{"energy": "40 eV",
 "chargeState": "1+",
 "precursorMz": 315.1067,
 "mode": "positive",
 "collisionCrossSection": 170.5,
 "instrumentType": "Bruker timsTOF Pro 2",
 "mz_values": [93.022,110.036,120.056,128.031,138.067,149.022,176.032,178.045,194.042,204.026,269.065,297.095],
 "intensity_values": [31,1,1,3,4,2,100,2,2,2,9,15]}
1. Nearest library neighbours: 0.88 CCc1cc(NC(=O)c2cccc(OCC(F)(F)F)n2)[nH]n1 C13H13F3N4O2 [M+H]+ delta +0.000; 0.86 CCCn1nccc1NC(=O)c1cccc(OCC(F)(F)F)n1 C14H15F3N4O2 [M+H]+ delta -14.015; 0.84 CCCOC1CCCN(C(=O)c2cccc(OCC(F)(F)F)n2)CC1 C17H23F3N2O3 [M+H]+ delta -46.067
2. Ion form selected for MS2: [M+H]+
3. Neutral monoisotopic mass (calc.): 314.0991
4. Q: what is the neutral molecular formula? C13H13F3N4O2
5. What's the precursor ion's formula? C13H14F3N4O2+
6. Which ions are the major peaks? 297.095 C13H12F3N4O+, 269.065 C11H8F3N4O+, 176.032 C7H5F3NO+, 138.067 C6H8N3O+
7. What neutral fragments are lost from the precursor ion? H2O (water) to 297.095
8. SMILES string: CCn1cc(NC(=O)c2cccc(OCC(F)(F)F)n2)cn1
